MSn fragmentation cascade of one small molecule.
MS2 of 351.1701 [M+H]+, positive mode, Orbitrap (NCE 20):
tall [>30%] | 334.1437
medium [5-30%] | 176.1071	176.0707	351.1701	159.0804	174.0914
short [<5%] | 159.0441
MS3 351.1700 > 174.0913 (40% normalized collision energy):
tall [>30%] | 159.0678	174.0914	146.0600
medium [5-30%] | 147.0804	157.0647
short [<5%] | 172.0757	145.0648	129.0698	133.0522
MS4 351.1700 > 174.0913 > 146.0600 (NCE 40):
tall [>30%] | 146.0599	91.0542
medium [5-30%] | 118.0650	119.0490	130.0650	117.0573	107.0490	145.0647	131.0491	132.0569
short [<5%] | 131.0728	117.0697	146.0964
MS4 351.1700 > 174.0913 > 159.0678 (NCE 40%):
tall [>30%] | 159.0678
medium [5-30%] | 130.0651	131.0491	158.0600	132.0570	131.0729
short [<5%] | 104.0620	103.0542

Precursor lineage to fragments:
C21H23N2O3+ -(C10H11NO2)-> C11H12NO+ -(C2H4)-> C9H8NO+
C21H23N2O3+ -(C10H11NO2)-> C11H12NO+ -(CH3)-> C10H9NO+
Q: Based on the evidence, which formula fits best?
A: C21H22N2O3
Q: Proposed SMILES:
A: NC(=O)c1ccccc1CCC(=O)N1Cc2ccc(O)cc2C2(CC2)C1
